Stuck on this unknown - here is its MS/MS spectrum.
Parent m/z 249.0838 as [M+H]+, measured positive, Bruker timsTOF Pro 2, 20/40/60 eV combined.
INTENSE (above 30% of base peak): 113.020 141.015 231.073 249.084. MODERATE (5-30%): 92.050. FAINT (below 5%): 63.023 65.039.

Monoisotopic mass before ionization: 248.0761. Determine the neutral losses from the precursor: H2O (water) to 231.073. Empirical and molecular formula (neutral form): C13H10F2N2O. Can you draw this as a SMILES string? O=C(NCc1ccccn1)c1ccc(F)cc1F.
